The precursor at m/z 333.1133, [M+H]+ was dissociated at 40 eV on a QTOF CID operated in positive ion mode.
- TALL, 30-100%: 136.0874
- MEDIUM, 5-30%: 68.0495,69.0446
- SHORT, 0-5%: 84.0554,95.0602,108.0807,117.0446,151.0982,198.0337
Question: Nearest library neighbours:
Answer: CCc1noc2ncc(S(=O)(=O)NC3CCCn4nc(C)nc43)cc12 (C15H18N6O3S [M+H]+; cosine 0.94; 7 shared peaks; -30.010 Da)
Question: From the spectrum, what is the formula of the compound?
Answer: C14H16N6O2S
Question: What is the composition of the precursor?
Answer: C14H17N6O2S+
Question: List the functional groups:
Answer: nitrile; sulfonamide; pyridine
Question: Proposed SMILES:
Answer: Cc1nc2n(n1)CCCC2NS(=O)(=O)c1cnc(C)c(C#N)c1
Question: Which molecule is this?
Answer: 5-cyano-6-methyl-N-{2-methyl-5H,6H,7H,8H-[1,2,4]triazolo[1,5-a]pyridin-8-yl}pyridine-3-sulfonamide
